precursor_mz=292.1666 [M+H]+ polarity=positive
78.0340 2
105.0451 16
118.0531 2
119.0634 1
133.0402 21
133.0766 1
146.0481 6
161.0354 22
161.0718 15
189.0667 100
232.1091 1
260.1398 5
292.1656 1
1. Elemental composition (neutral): C15H21N3O3
2. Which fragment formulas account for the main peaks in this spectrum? 189.0667 C10H9N2O2+, 161.0718 C9H9N2O+, 161.0354 C8H5N2O2+, 133.0402 C7H5N2O+, 105.0451 C6H5N2+
3. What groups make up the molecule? amide; methoxy; benzene ring; imidazole
4. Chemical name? N,1-diethyl-N-(2-methoxyethyl)-2-oxo-2,3-dihydro-1H-1,3-benzodiazole-5-carboxamide
5. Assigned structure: CCN(CCOC)C(=O)c1ccc2c(c1)[nH]c(=O)n2CC
6. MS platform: Bruker timsTOF Pro 2
7. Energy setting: 20/40/60 eV combined
8. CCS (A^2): 171.1
